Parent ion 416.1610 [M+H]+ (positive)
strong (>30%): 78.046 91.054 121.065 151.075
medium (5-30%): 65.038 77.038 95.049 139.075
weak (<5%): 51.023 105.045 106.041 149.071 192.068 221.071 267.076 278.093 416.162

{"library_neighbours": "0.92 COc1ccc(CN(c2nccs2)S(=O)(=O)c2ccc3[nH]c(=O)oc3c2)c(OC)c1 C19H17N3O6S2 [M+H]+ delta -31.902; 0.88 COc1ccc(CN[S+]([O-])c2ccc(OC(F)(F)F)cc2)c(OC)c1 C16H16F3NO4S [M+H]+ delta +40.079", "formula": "C24H21N3O4", "precursor_ion": "C24H22N3O4+", "fragments": "151.075 C9H11O2+, 121.065 C8H9O+, 91.054 C7H7+, 78.046 C6H6+, 77.038 C6H5+", "smiles": "c1ccc(-n2nc(C(=O)NCc3ccc(OC)cc3OC)c(=O)c3ccccc32)cc1", "instrument": "Orbitrap ID-X, MSn scans merged into one pseudo-MS2", "collision_energy": "NCE 15/20/40/60 merged"}
